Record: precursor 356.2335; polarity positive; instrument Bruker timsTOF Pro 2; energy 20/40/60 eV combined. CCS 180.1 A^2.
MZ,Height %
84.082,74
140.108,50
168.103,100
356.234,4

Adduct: [M+H]+
Neutral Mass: 355.2260
Candidate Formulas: C21H29N3O2 (+0.7 ppm), C16H32F3N3S (-1.9 ppm), C16H30ClN7 (+3.1 ppm), C11H30FN9OS (-4.5 ppm), C14H34FN5S2 (+6.4 ppm); 29 CHNOPSFCl formulas within 10 ppm
Formula: C21H29N3O2
Fragments: 168.103 C9H14NO2+, 140.108 C8H14NO+, 84.082 C5H10N+
Groups: amide, aniline nitrogen, benzene ring, piperidine
Smiles: C1CCC(C(=O)N2CCCN3c4ccccc4CC3C2)N(C(=O)CC)C1
